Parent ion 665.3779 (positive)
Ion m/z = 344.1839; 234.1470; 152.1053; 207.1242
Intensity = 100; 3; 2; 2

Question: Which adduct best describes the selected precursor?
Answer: [2M+Na]+
Question: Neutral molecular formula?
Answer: C18H27NO4
Question: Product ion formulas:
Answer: 344.1839 C18H27NNaO4+, 234.1470 C12H21NNaO2+
Question: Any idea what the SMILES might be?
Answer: CCOCC1CCN(C(=O)C(Oc2ccccc2)C(C)(C)O)C1
Question: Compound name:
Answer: 1-[3-(ethoxymethyl)pyrrolidin-1-yl]-3-hydroxy-3-methyl-2-phenoxybutan-1-one
Question: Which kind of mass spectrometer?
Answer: Bruker timsTOF Pro 2
Question: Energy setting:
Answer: 20/40/60 eV combined
Question: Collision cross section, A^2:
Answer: 259.3
